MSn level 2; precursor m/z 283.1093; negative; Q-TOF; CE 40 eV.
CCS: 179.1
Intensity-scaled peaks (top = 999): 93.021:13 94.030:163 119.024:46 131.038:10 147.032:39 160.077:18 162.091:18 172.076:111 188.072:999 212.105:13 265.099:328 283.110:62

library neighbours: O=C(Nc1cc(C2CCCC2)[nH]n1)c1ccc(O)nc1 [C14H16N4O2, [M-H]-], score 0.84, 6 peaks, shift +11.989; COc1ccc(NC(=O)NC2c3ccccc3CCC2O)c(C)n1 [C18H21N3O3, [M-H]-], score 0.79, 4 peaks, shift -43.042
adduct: [M-H]-
candidate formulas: C9H22ClN4O2P (-1.1 ppm), C16H16N2O3 (+1.7 ppm), C10H17N6O2P (+5.3 ppm), C7H21N6O2PS (-6.5 ppm); 31 CHNOPSFCl formulas within 10 ppm
formula: C16H16N2O3
smiles: c1(C(=O)Nc2cccc3c2OC(C)(C)C3)cc[nH]c(=O)c1
